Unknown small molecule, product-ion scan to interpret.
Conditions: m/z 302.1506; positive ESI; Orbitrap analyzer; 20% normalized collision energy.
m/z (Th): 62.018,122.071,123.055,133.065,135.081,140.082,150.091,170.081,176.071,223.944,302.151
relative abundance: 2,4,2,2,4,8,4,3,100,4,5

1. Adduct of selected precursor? [M+H]+
2. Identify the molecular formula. C16H19N3O3
3. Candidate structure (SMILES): CCc1onc(C)c1NC(=O)N1CCc2ccc(O)cc2C1
